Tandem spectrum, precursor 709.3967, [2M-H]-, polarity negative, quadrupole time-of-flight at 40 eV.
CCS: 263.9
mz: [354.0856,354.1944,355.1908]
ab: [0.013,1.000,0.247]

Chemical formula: C19H25N5O2
Precursor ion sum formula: C38H49N10O4-
Major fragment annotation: 354.1944 C19H24N5O2-
Total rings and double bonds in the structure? 10
